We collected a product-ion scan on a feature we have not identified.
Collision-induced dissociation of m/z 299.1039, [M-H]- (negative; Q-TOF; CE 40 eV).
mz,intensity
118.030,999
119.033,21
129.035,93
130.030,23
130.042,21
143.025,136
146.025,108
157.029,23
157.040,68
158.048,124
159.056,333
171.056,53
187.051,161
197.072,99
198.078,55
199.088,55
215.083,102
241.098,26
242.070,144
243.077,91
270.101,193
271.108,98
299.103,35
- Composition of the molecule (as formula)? C16H16N2O4
- Please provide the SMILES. O=C(OCC1CCC1)c1cc(-c2ccc3c(c2)OCO3)n[nH]1
